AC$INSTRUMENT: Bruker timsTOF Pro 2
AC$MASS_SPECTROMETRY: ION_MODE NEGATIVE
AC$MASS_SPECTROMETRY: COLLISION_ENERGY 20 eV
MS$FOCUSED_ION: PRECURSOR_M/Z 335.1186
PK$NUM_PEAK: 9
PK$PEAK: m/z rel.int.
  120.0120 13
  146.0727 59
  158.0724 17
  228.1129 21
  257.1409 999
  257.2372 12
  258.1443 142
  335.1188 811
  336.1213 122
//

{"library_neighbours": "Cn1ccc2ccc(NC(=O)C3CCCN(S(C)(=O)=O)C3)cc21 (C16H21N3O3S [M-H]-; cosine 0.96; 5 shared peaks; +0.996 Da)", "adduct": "[M-H]-", "formula": "C15H20N4O3S", "fragments": "257.1409 C14H17N4O-; 146.0727 C8H8N3-", "smiles": "C1(C(=O)Nc2ccc3c(C)n[nH]c3c2)CCCN(S(C)(=O)=O)C1"}
